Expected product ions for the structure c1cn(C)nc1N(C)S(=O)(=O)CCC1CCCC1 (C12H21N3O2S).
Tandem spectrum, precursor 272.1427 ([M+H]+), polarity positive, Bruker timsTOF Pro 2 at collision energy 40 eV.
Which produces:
#m/z, интенсивность, отнесение
81.0452, 68, C4H5N2+
82.0530, 66, C4H6N2+
83.0608, 126, C4H7N2+
93.0450, 26, C5H5N2+
95.0614, 50, C5H7N2+
96.0559, 70, C4H6N3+
97.0635, 41, 
110.0717, 1000, C5H8N3+
111.0792, 364, 
112.0869, 44, C5H10N3+
158.0386, 106, C5H8N3OS+
